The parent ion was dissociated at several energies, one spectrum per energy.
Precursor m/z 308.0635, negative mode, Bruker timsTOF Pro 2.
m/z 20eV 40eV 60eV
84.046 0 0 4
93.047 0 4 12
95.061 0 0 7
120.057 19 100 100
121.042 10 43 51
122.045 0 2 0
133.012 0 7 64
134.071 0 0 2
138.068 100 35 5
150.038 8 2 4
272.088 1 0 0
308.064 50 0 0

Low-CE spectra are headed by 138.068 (C6H8N3O-); high-CE spectra are headed by 120.057 (C6H6N3-).
- Ionization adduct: [M-H]-
- Which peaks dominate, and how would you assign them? 138.068 C6H8N3O-; 133.012 C8H5S-; 120.057 C6H6N3-; 93.047 C5H5N2-
- Identify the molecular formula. C14H16ClN3OS
- Structure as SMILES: O=C(CCc1c[nH]cn1)NC1CCCc2sc(Cl)cc21
- Give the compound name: N-(2-chloro-4,5,6,7-tetrahydro-1-benzothiophen-4-yl)-3-(1H-imidazol-4-yl)propanamide
